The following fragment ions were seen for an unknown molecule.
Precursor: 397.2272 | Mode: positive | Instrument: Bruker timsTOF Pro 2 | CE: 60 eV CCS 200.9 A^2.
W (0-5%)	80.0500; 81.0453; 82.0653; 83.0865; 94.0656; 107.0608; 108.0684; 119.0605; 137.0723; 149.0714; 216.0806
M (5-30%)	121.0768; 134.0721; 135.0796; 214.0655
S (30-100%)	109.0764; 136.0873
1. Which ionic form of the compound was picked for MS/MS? [M+H]+
2. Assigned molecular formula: C19H32N4O3S
3. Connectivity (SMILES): Cn1ncc2c1CCN(S(C)(=O)=O)C2C(=O)NCC(C)(C)C1CCCCC1
